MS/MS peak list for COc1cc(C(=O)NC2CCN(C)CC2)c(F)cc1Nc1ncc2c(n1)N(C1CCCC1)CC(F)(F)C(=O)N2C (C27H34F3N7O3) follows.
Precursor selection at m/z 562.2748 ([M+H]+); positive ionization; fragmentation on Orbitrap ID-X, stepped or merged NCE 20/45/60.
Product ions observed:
'55.054': 8
'70.065': 11
'96.080': 3
'98.096': 56
'214.066': 11
'229.053': 3
'282.129': 2
'309.083': 3
'321.083': 3
'337.078': 20
'352.101': 13
'380.097': 44
'448.159': 100
'562.275': 38
